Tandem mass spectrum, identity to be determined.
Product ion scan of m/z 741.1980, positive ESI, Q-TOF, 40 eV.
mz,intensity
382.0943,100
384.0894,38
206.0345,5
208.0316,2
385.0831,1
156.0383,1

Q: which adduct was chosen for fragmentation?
[2M+Na]+
Which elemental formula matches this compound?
C18H18ClN3O3
Resolved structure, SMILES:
COc1cc(Cl)c(C)cc1NCc1nc(-c2ccccc2OC)no1
